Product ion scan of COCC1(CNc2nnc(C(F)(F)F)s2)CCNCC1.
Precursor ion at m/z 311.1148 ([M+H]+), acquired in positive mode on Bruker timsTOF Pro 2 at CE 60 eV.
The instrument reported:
181.9999 100 C4H3F3N3S+
82.0656 70 C5H8N+
142.1234 63 C8H16NO+
110.0968 48 C7H12N+
152.9733 44 C3F3N2S+
79.0549 35
94.0658 31
77.0393 31
81.0707 28 C6H9+
80.0501 21
95.0734 20
91.0548 18
108.0814 18
68.0502 14 C4H6N+
96.0810 14 C6H10N+
96.0062 11
Ion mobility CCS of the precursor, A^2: 166.9
